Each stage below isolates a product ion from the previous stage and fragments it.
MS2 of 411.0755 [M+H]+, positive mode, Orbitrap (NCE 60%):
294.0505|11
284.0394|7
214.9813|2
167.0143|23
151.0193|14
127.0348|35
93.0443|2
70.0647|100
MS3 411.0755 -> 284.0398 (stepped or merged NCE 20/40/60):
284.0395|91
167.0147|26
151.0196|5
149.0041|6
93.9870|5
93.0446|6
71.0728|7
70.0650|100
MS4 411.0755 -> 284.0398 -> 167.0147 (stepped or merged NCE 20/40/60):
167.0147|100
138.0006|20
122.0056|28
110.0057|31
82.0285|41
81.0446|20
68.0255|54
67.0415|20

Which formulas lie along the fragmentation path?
C17H17F2N4O2S2+ -(C7H5F2)-> C10H12N4O2S2+
- Formula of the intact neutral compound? C17H16F2N4O2S2
- Compound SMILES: O=S(=O)(c1cccn2c(SCc3cc(F)cc(F)c3)nnc12)N1CCCC1
- Structure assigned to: 1-[(3-{[(3,5-DIFLUOROPHENYL)METHYL]SULFANYL}-[1,2,4]TRIAZOLO[4,3-A]PYRIDIN-8-YL)SULFONYL]PYRROLIDINE
